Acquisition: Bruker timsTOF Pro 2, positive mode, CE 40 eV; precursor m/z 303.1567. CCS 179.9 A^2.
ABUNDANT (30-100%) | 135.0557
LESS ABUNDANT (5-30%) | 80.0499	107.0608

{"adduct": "[M+H]+", "precursor_ion": "C14H19N6O2+", "formula": "C14H18N6O2", "rdbe": "9", "groups": "amide, pyridine, piperidine", "smiles": "C1CCCN(C(=O)c2ccc(NC)nc2)C1c1nc(=O)[nH][nH]1"}
